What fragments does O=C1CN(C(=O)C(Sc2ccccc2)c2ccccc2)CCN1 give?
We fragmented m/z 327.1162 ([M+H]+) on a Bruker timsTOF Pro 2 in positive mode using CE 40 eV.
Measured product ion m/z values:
[91.0545,83], [99.0555,22], [101.0715,55], [105.0701,65], [132.0811,295], [146.0612,45], [161.1079,933], [189.1029,999], [197.0437,35], [199.0584,81]
CCS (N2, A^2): 173.7
